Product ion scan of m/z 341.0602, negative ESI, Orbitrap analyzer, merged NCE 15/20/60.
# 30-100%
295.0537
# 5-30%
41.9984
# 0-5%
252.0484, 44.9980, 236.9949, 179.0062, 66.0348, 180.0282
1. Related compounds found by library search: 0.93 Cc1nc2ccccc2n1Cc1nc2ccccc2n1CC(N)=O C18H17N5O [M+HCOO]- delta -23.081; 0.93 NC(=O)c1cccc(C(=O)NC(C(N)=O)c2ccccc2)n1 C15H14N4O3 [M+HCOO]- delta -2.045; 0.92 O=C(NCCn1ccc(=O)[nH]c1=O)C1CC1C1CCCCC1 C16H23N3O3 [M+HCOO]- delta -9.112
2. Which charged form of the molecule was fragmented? [M+HCOO]-
3. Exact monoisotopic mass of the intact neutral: 296.0620
4. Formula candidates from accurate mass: C10H11F3N2O5 (0.0 ppm), C6H16ClF2N4O3P (+1.1 ppm), C7H12F4N2O6 (-3.9 ppm); 29 CHNOPSFCl formulas within 5 ppm
5. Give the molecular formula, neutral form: C10H11F3N2O5
6. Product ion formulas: 295.0537 C10H10F3N2O5-, 252.0484 C9H9F3NO4-, 41.9984 CNO-
7. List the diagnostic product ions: 41.9984 = cyanate
8. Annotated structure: OC1CC(n2cc(C(F)(F)F)c(=O)[nH]c2=O)OC1CO
9. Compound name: Trifluridine
